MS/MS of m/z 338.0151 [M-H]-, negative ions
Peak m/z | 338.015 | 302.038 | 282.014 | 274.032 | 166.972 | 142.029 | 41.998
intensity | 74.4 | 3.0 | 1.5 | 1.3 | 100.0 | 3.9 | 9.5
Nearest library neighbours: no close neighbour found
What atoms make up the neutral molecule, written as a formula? C17H10ClN3OS
Annotate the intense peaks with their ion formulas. 302.038 C17H8N3OS-, 166.972 C8H4ClS-, 41.998 CNO-
Candidate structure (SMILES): N#Cc1ccc(C=NNC(=O)c2sc3ccccc3c2Cl)cc1
MS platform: Orbitrap ID-X
Energy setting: NCE 20%
